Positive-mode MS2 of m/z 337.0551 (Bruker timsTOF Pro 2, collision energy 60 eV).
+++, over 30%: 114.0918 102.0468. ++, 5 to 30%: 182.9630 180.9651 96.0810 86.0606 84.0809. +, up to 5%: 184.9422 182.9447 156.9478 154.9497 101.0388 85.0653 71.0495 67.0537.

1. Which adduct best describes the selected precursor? [M+H]+
2. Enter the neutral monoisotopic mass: 336.0473
3. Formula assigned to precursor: C15H18BrN2O2+
4. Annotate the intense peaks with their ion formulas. 114.0918 C6H12NO+; 96.0810 C6H10N+; 84.0809 C5H10N+
5. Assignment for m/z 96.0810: C6H10N+
6. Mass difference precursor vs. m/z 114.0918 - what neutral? C9H6BrNO
7. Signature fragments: 84.0809 = tetrahydropyridinium (piperidine type)
8. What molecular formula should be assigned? C15H17BrN2O2
9. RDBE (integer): 8
10. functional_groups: alcohol; tertiary amine; benzene ring; piperidine; aryl bromide
11. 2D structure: OC1CCCN(Cc2ncc(-c3ccccc3Br)o2)C1
12. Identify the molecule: 1-{[5-(2-bromophenyl)-1,3-oxazol-2-yl]methyl}piperidin-3-ol
